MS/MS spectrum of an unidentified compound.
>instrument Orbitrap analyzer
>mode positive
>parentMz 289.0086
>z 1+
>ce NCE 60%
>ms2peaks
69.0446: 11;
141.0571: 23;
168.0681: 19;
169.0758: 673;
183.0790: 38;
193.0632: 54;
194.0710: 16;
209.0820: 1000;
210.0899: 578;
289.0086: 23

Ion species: [M+H]+. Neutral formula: C12H9BrN4. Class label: Indoles and derivatives. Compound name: 4-(5-bromo-1H-indol-3-yl)pyrimidin-2-amine. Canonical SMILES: Nc1nccc(-c2c[nH]c3ccc(Br)cc23)n1.
